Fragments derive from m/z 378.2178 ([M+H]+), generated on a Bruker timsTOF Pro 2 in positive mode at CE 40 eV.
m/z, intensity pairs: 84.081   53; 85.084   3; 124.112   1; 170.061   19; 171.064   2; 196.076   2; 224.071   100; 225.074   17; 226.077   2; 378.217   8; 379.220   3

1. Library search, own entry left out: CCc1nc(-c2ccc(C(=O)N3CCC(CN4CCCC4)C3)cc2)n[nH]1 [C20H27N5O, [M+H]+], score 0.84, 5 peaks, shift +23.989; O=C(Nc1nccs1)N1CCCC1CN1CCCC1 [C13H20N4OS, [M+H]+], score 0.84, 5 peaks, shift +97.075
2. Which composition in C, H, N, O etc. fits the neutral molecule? C23H27N3O2
3. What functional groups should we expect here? amide; tertiary amine; benzene ring; pyrrolidine
4. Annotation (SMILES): c1ccc(C(=O)Nc2ccccc2)cc1C(=O)N1CCC(CN2CCCC2)C1
5. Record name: N-phenyl-3-{3-[(pyrrolidin-1-yl)methyl]pyrrolidine-1-carbonyl}benzamide
